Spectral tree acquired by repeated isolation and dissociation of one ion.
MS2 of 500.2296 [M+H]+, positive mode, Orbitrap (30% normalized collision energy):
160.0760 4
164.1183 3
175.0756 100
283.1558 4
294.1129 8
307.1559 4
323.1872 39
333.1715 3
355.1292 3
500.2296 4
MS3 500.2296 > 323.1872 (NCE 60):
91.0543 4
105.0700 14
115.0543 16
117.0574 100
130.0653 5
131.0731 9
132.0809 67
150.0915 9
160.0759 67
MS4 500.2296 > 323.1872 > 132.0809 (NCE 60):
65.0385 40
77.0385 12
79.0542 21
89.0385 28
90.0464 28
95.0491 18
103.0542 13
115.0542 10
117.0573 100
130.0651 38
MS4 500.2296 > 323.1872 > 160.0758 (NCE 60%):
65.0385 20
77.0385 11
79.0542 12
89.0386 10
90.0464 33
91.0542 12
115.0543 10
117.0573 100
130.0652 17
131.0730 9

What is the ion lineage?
C28H30N5O4+ -(C9H7NO3)-> C19H23N4O+ -(C10H13N3O)-> C9H10N+
C28H30N5O4+ -(C9H7NO3)-> C19H23N4O+ -(C9H13N3)-> C10H10NO+
1. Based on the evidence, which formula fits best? C28H29N5O4
2. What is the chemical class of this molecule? Diazinanes / Piperazines
3. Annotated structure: COc1cccc2c1OC1(C)CC2NC(=O)N1c1cccc(C(=O)N2CCN(c3ccccn3)CC2)c1
